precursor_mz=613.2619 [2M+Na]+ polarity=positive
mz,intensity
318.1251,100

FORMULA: C14H21N3O2S
RDBE: 6
GROUPS: amide; piperidine; thiazole
SMILES: CCc1cnc(CNC(=O)C2CCCCN2C(C)=O)s1
INSTRUMENT: Bruker timsTOF Pro 2
COLLISION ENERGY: stepped 20/40/60 eV
CCS: 240.2
